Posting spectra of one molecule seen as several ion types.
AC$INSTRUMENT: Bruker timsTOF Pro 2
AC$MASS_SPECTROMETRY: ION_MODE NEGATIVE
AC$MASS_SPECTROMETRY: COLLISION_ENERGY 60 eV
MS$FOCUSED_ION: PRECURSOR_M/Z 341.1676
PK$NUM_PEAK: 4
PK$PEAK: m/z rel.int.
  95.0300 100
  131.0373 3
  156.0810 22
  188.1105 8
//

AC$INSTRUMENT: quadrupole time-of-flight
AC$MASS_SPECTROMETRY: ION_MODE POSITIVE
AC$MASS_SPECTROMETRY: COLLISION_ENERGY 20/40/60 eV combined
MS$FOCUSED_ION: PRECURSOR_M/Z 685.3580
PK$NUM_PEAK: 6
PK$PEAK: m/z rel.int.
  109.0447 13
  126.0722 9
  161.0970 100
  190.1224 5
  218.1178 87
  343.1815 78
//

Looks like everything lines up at 342.1749 from 341.1676 as [M-H]-; 342.1754 from 685.3580 as [2M+H]+ neutral.
Best-fit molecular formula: C20H23FN2O2. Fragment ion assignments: from the [M-H]- precursor, 156.0810 C11H10N-, 95.0300 C6H4F-. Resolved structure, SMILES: CC(C)(C)c1ccc(C(=O)NCC(=O)NCc2ccc(F)cc2)cc1. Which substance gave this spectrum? 2-[(4-tert-butylphenyl)formamido]-N-[(4-fluorophenyl)methyl]acetamide.
